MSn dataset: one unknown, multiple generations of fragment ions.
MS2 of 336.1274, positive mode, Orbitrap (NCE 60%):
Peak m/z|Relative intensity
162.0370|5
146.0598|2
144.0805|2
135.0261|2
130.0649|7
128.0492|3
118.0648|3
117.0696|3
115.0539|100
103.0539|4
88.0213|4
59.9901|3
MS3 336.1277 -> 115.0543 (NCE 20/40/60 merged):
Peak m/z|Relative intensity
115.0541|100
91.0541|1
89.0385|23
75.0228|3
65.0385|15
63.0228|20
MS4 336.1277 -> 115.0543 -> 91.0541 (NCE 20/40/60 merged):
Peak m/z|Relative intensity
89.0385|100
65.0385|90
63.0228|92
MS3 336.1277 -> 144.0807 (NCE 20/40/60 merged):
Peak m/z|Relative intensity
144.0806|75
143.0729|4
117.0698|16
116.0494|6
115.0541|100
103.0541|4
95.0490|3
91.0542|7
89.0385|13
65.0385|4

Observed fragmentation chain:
C18H18N5S+ -(C9H11N5S)-> C9H7+ -(C2)-> C7H7+
C18H18N5S+ -(C8H8N4S)-> C10H10N+
Adduct: [M+H]+
Formula: C18H17N5S
Smiles: C(#Cc1ccccc1)CNCCSc1nnnn1-c1ccccc1
